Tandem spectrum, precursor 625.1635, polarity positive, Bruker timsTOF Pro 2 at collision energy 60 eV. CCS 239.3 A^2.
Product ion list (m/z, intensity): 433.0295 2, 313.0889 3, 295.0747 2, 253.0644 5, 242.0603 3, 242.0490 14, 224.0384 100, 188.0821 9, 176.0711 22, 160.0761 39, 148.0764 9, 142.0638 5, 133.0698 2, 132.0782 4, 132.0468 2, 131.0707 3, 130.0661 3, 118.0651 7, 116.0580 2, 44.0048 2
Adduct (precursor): [2M+H]+. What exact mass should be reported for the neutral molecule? 312.0780. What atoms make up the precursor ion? C26H33N4O10S2+. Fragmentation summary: 253.0644 C11H13N2O3S+; 242.0490 C10H12NO4S+; 224.0384 C10H10NO3S+; 160.0761 C10H10NO+; 148.0764 C9H10NO+; 118.0651 C8H8N+. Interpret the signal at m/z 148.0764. C9H10NO+. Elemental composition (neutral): C13H16N2O5S. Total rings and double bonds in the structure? 7. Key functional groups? carboxylic acid, lactam, sulfonamide, benzene ring. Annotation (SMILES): O=C(O)CCNS(=O)(=O)c1ccc2c(c1)CCCC(=O)N2.
